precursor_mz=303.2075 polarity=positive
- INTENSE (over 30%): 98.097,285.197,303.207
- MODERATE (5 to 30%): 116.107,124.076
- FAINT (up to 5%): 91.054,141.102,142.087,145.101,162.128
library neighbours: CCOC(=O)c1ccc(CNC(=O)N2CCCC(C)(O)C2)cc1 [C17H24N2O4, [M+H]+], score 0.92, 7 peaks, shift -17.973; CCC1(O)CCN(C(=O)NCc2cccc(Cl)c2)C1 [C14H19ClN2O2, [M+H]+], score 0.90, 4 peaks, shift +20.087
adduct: [M+H]+
neutral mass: 302.1994
formula: C18H26N2O2
fragments: 285.197 C18H25N2O+, 142.087 C7H12NO2+, 141.102 C7H13N2O+, 124.076 C7H10NO+, 116.107 C6H14NO+, 98.097 C6H12N+
neutral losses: H2O (water) to 285.197
name: 3-hydroxy-3-methyl-N-[(1-phenylcyclobutyl)methyl]piperidine-1-carboxamide
smiles: CC1(O)CCCN(C(=O)NCC2(c3ccccc3)CCC2)C1
instrument: Bruker timsTOF Pro 2
collision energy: 20 eV
ccs: 169.9
